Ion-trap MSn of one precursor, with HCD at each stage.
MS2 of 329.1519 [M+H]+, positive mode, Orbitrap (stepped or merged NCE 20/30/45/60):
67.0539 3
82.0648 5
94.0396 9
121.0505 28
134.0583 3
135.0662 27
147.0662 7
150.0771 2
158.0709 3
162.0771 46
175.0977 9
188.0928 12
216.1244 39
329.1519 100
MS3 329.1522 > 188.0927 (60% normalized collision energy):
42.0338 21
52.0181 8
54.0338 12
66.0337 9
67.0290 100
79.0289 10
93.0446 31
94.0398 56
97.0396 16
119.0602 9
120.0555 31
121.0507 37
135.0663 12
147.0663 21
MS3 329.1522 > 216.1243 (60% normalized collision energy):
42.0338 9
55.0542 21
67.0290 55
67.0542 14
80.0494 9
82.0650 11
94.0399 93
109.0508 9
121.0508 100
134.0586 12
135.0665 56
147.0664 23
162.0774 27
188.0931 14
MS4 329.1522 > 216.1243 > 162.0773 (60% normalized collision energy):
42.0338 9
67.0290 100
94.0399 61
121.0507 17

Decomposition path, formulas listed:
C16H18FN6O+ -(C7H8FNO)-> C9H10N5+
C16H18FN6O+ -(C5H4FNO)-> C11H14N5+ -(C4H6)-> C7H8N5+
FORMULA	C16H17FN6O
SMILES	Cc1nnc2c(N3CCC(COc4ccc(F)cn4)C3)nccn12
